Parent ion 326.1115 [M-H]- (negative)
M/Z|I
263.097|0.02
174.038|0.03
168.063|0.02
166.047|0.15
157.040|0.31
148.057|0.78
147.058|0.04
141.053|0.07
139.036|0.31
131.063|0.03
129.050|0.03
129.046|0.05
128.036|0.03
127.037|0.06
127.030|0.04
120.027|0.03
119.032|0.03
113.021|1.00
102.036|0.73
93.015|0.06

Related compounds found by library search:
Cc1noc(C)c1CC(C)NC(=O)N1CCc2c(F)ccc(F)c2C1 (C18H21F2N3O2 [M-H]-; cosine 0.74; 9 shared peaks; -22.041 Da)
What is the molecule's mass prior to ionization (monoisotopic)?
327.1183
Based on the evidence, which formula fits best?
C18H15F2N3O
Which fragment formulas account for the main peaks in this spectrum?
166.047 C9H6F2N-; 157.040 C9H5N2O-; 148.057 C9H7FN-; 141.053 C8H7F2-; 139.036 C8H5F2-; 127.037 C7H5F2-; 113.021 C6H3F2-; 93.015 C6H2F-
Detected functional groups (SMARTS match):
nitrile, urea, benzene ring, aryl fluoride
Predicted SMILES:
N#Cc1cccc(CNC(=O)N2CCc3c(F)ccc(F)c3C2)c1
Instrument:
Bruker timsTOF Pro 2
CE:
40 eV
CCS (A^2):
178.0
